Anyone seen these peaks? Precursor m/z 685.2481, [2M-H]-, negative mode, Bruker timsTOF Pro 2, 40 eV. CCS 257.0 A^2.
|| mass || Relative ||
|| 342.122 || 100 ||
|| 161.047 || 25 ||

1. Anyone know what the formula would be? C16H17N5O4
2. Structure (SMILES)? NC(=O)c1cnn2c(C(=O)N3CC4CCCC4(C(=O)O)C3)ccnc12
